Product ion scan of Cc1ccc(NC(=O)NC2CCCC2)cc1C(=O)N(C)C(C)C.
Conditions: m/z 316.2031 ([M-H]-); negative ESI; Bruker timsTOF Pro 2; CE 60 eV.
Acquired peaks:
106.0662 / 100.0; 163.0875 / 63.6; 105.0584 / 41.9; 205.1351 / 35.8; 104.0499 / 10.5; 177.1408 / 9.6; 120.0801 / 8.7; 147.0563 / 5.1
Ion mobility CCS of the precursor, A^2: 188.6
